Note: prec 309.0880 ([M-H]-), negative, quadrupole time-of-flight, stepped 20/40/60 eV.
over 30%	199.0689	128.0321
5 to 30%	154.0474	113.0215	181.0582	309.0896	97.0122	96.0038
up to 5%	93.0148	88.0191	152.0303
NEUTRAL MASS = 310.0951
PRECURSOR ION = C15H15F2N2OS-
FRAGMENTS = 199.0689 C9H9F2N2O-, 154.0474 C8H6F2N-, 128.0321 C6H4F2N-
FORMULA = C15H16F2N2OS
RDBE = 8
GROUPS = amide; aniline nitrogen; benzene ring; thiophene; aryl fluoride
SMILES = CC(Nc1ccc(F)c(F)c1)C(=O)NCCc1cccs1
